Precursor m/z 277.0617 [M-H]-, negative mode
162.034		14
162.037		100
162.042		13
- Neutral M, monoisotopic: 278.0703
- Candidate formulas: C14H12F2N2S (+0.2 ppm), C7H12FN6O3P (-1.0 ppm), C13H14ClF3O (+1.6 ppm), C11H13F3N2OS (-3.9 ppm), C13H11FN2O4 (-4.7 ppm); 43 CHNOPSFCl formulas within 10 ppm
- What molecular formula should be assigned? C13H11FN2O4
- Deduce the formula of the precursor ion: C13H10FN2O4-
- Peak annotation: 162.037 C9H5FNO-
- From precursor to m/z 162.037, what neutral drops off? C4H5NO3
- Please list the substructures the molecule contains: carboxylic acid; amide; benzene ring; aryl fluoride
- Structure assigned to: 3-{[5-(4-fluorophenyl)-1,2-oxazol-3-yl]formamido}propanoic acid
- In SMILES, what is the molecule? O=C(O)CCNC(=O)c1cc(-c2ccc(F)cc2)on1
- MS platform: Bruker timsTOF Pro 2
- Collision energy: 20 eV
- Collision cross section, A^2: 167.0
